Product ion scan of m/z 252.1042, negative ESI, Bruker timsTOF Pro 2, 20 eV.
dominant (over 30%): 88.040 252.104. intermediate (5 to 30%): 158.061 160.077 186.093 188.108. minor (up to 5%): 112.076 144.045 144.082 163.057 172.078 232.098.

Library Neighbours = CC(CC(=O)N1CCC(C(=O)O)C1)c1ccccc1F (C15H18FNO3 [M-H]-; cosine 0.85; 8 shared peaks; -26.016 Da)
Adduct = [M-H]-
Formula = C13H16FNO3
Fragments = 188.108 C12H14NO-; 160.077 C10H10NO-; 88.040 C3H6NO2-
Smiles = CC(Cc1ccccc1F)C(=O)NC(C)C(=O)O
